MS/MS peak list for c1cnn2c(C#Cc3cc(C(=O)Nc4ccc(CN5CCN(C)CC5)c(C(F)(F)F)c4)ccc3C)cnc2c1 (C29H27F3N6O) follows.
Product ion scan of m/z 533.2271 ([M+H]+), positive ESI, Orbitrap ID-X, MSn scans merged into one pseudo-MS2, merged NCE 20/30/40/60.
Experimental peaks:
58.065/0.08 <C3H8N+>;101.107/0.39 <C5H13N2+>;127.054/0.04 <C10H7+>;145.065/0.07 <C10H9O+>;153.057/0.09;154.065/0.05;169.065/0.05;178.065/0.04;204.068/0.05;205.076/0.14;230.071/0.08 <C15H8N3+>;231.079/0.21;232.087/0.29 <C15H10N3+>;250.097/0.08;260.081/1.00 <C16H10N3O+>;533.227/0.05 <C29H28F3N6O+>
